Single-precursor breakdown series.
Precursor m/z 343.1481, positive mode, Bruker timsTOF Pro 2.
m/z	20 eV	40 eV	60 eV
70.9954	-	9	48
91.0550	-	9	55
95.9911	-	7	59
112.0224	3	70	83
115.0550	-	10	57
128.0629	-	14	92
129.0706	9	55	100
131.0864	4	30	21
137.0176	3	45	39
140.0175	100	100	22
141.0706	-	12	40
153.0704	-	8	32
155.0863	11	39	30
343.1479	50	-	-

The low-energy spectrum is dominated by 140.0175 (C6H6NOS+), the high-energy spectrum by 129.0706 (C10H9+).
Which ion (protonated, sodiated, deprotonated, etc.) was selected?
[M+H]+
Fragment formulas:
155.0863 C12H11+, 153.0704 C12H9+, 141.0706 C11H9+, 140.0175 C6H6NOS+, 137.0176 C6H5N2S+, 131.0864 C10H11+, 129.0706 C10H9+, 128.0629 C10H8+
MolecularFormula:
C19H22N2O2S
Structure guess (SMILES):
COCc1nc(C)c(C(=O)NCC2C3CCc4ccccc4C32)s1
